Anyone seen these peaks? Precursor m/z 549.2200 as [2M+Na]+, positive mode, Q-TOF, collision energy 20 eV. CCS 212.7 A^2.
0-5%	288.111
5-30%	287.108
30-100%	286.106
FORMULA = C14H17NO4
